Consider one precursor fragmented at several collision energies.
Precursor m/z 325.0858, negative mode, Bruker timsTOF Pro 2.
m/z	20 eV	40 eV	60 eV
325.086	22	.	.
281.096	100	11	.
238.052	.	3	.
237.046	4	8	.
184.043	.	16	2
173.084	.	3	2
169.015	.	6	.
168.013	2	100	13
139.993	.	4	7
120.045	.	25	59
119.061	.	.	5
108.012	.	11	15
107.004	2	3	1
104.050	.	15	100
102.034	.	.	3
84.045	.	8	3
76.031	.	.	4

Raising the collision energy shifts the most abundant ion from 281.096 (C13H17N2O3S-) to 104.050 (C7H6N-).
Which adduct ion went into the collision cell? [M-H]-
Main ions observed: 281.096 C13H17N2O3S-, 184.043 C8H10NO2S-, 168.013 C7H6NO2S-, 108.012 C2H6NO2S-, 104.050 C7H6N-
Deduce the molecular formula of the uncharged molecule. C14H18N2O5S
Q: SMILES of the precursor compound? CCNS(=O)(=O)c1ccc(CNC(=O)C2(C(=O)O)CC2)cc1
